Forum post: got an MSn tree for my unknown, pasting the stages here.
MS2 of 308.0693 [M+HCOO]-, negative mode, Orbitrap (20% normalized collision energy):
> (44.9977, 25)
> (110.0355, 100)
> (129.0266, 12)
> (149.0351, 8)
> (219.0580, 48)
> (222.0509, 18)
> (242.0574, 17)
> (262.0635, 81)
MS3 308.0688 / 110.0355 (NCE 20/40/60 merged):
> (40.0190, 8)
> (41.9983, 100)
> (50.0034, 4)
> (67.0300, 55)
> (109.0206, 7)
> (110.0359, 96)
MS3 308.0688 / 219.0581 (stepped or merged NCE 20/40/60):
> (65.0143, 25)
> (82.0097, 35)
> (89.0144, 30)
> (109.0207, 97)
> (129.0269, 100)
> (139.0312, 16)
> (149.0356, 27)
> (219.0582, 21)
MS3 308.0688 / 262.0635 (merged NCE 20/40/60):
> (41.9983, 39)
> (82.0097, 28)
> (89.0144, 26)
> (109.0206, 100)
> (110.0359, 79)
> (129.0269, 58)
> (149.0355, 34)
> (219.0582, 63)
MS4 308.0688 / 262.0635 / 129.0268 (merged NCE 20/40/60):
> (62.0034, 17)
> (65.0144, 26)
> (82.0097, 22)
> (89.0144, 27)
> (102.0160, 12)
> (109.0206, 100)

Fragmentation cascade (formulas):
C10H12F2N3O6-, minus C6H8F2O5 gives C4H4N3O-
C10H12F2N3O6-, minus C2H3NO3 gives C8H9F2N2O3-
C10H12F2N3O6-, minus CH2O2 gives C9H10F2N3O4-, minus C4H7NO4 gives C5H3F2N2-
Q: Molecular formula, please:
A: C9H11F2N3O4
Q: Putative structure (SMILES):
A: Nc1ccn(C2OC(CO)C(O)C2(F)F)c(=O)n1
Q: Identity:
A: gemcitabine
